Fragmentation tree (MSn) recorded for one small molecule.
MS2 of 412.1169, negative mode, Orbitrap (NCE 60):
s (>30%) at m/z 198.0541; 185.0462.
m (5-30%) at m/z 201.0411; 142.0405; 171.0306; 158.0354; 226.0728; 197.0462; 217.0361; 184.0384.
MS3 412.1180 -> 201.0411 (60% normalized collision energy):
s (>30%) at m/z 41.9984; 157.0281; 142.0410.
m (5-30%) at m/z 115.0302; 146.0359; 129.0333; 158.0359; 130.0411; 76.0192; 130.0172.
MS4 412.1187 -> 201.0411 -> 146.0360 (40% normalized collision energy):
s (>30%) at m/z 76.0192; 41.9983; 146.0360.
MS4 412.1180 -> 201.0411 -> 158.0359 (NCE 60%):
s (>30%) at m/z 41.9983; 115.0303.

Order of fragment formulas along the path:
C20H19ClN5O3- -(C11H14ClNO)-> C9H5N4O2- -(C2HNO)-> C7H4N3O-
C20H19ClN5O3- -(C11H14ClNO)-> C9H5N4O2- -(CHNO)-> C8H4N3O-
{"adduct": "[M-H]-", "formula": "C20H20ClN5O3", "smiles": "n1c[nH]c(=O)c2cc([N+](=O)[O-])c(N3CCN(C(C)c4ccccc4Cl)CC3)cc12"}
